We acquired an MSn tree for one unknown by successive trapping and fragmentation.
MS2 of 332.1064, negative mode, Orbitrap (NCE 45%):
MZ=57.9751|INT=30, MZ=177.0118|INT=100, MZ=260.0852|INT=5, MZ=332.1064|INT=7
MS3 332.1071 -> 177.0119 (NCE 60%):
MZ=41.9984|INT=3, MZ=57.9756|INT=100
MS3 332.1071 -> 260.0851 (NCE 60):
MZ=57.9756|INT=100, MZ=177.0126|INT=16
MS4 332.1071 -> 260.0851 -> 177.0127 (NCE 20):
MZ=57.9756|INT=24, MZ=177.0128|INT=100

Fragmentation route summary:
C16H18N3O3S- -(C8H13NO2)-> C8H5N2OS-
C16H18N3O3S- -(C3H4O2)-> C13H14N3OS- -(C5H9N)-> C8H5N2OS-
Ion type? [M-H]-. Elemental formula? C16H19N3O3S. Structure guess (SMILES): CCOC(=O)N1CCC(n2c(=S)[nH]c3ccccc3c2=O)CC1.
